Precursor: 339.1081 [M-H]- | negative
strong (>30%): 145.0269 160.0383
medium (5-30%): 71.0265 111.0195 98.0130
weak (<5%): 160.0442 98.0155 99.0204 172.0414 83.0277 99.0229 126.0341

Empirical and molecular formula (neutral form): C15H15F3N4O2
Which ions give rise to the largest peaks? 160.0383 C7H5F3N-, 145.0269 C7H4F3-, 111.0195 C4H3N2O2-, 71.0265 C2H3N2O-
Assigned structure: O=C(CNc1cccc(C(F)(F)F)c1)NCc1nc(C2CC2)no1
Which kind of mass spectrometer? Bruker timsTOF Pro 2
CE: 60 eV
Collision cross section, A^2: 184.8
